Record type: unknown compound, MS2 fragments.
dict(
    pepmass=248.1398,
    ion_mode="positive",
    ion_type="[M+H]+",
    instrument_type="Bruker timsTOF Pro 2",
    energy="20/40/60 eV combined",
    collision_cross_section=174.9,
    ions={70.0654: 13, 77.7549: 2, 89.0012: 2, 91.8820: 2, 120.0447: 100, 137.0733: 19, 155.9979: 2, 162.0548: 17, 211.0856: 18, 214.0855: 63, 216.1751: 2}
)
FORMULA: C13H17N3O2
SMILES: C(=O)(CC1(N)CCC1)Nc1ccccc1C(N)=O
NAME: 2-[2-(1-aminocyclobutyl)acetamido]benzamide
